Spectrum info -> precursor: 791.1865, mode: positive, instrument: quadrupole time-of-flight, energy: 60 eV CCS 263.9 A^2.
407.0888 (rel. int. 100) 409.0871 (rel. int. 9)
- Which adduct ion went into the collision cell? [2M+Na]+
- Anyone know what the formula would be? C19H17ClN4O3
- What's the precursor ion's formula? C38H34Cl2N8NaO6+
